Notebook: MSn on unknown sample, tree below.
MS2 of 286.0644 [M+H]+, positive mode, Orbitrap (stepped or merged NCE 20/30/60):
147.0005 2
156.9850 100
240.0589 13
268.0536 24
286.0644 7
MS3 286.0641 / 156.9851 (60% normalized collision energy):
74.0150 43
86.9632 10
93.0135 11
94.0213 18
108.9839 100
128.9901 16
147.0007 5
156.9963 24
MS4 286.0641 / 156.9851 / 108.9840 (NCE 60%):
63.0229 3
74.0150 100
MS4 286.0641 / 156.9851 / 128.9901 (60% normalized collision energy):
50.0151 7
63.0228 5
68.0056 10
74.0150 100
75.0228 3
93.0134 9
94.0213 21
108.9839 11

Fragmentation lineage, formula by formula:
C13H14ClFNO3+, minus C6H11NO2 gives C7H3ClFO+, minus CHFO gives C6H2Cl+
C13H14ClFNO3+, minus C6H11NO2 gives C7H3ClFO+, minus CO gives C6H3ClF+
Question: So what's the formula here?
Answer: C13H13ClFNO3
Question: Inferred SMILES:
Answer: O=C(O)C1CCCN(C(=O)c2c(F)cccc2Cl)C1
